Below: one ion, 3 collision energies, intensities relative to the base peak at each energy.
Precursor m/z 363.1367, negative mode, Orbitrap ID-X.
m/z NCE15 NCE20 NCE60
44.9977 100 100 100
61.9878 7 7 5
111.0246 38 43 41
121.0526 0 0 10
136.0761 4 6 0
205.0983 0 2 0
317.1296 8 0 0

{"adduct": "[M+HCOO]-", "fragments": "111.0246 C6H4FO-", "formula": "C17H19FN2O3", "smiles": "COc1ccc(C)cc1NC(=O)NCCOc1ccc(F)cc1"}
